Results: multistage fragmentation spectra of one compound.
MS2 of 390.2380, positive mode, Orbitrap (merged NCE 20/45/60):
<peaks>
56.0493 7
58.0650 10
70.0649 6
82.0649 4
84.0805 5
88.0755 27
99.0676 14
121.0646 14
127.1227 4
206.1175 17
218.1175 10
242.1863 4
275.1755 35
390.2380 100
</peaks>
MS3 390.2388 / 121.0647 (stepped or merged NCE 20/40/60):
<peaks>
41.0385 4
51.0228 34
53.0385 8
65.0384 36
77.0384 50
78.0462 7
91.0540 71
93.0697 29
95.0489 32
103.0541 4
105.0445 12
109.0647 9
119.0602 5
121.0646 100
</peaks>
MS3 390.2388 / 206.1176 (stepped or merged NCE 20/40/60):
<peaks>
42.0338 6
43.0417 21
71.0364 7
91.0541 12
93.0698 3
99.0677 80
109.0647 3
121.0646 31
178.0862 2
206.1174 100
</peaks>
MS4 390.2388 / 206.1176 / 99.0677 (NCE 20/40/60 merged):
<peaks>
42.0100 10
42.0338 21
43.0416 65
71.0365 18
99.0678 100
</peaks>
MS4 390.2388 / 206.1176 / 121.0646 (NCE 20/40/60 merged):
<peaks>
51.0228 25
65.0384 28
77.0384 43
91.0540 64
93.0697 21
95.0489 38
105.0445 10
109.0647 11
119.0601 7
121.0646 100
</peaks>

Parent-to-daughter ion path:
C21H32N3O4+, minus C13H23N3O3 gives C8H9O+
C21H32N3O4+, minus C9H16N2O2 gives C12H16NO2+, minus C7H7O gives C5H9NO+
C21H32N3O4+, minus C9H16N2O2 gives C12H16NO2+, minus C4H7NO gives C8H9O+
ADDUCT: [M+H]+
FORMULA: C21H31N3O4
SMILES: COCCN1CCC(N2CCCN(C(=O)COc3cccc(C)c3)CC2)C1=O
NAME: 1-(2-METHOXYETHYL)-3-{4-[2-(3-METHYLPHENOXY)ACETYL]-1,4-DIAZEPAN-1-YL}PYRROLIDIN-2-ONE
